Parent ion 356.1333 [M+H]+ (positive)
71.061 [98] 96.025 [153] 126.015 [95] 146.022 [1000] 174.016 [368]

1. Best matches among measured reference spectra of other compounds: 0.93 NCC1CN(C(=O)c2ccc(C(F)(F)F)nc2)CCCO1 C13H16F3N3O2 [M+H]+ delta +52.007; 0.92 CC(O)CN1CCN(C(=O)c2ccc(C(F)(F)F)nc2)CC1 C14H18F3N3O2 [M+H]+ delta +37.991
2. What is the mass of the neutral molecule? 355.1256
3. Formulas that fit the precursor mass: C15H16F3N5O2 (+1.2 ppm), C7H21ClF3N9S (-5.9 ppm), C10H22F4N3O4P (-6.7 ppm), C10H23ClN7O3P (-8.0 ppm); 73 CHNOPSFCl formulas within 10 ppm
4. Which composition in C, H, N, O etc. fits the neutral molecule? C15H16F3N5O2
5. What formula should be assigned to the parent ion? C15H17F3N5O2+
6. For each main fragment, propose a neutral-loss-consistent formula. 174.016 C7H3F3NO+; 146.022 C6H3F3N+; 126.015 C6H2F2N+
7. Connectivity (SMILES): n1c(N(C)C)noc1C1CCCN1C(=O)c1ccnc(C(F)(F)F)c1
8. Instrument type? Bruker timsTOF Pro 2
9. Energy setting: 60 eV
10. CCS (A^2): 181.8
